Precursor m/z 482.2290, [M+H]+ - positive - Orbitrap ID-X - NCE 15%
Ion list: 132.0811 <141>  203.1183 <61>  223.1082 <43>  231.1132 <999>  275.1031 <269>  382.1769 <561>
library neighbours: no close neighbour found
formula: C26H31N3O6
fragments: 382.1769 C21H24N3O4+, 275.1031 C14H15N2O4+, 231.1132 C13H15N2O2+, 203.1183 C12H15N2O+, 132.0811 C9H10N+
smiles: CC(NC(=O)C1Cc2ccccc2CN1C(=O)OC(C)(C)C)C(=O)Nc1ccc2c(c1)OCCO2
